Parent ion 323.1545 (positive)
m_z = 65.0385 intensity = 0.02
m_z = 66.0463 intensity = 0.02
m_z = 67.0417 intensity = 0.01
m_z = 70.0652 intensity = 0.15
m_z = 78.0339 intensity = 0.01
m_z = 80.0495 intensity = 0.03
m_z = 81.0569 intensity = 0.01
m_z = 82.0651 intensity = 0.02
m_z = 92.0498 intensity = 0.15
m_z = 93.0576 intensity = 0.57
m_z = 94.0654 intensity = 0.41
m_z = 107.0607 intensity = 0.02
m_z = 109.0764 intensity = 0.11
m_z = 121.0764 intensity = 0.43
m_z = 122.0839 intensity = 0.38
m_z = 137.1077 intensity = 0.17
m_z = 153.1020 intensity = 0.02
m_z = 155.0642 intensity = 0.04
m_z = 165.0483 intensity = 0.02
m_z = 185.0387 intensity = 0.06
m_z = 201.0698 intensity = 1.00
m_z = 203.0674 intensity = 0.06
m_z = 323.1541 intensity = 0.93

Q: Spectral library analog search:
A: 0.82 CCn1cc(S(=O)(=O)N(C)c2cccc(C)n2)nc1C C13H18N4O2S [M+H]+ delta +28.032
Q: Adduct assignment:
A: [M+H]+
Q: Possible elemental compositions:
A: C9H21F3N4O5 (+2.5 ppm), C15H22N4O2S (+2.7 ppm), C14H26O6S (+6.9 ppm); 39 CHNOPSFCl formulas within 10 ppm
Q: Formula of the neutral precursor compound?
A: C15H22N4O2S
Q: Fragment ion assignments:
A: 201.0698 C8H13N2O2S+, 121.0764 C7H9N2+, 93.0576 C6H7N+
Q: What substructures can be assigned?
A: sulfonamide; pyridine; pyrazole
Q: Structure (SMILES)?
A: CCc1nn(C)c(CC)c1S(=O)(=O)N(C)c1cccc(C)n1
Q: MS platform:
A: Bruker timsTOF Pro 2
Q: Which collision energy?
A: 20/40/60 eV combined
Q: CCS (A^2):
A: 171.2
